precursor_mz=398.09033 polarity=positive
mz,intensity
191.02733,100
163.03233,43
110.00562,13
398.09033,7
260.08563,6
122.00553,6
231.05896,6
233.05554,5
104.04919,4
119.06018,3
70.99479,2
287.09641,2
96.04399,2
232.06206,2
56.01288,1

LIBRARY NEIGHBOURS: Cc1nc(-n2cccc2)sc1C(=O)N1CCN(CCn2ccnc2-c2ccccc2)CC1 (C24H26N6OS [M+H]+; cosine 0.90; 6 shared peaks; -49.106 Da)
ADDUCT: [M+H]+
NEUTRAL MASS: 397.0820
FORMULA: C16H14F3N5O2S
FRAGMENTS: 191.02733 C9H7N2OS+; 163.03233 C8H7N2S+; 110.00562 C5H4NS+
RDBE: 11
SMILES: Cc1nc(-n2cccc2)sc1C(=O)N1CCC(c2noc(C(F)(F)F)n2)C1
INSTRUMENT: Orbitrap ID-X
COLLISION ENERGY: NCE 45
